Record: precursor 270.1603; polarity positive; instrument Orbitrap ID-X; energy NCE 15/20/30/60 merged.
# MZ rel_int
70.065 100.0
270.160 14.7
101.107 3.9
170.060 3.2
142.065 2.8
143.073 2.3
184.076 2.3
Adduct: [M+H]+
Formula: C16H19N3O
Smiles: c1ccc2c(c1)CCC2Cc1nc(C2CCCN2)no1
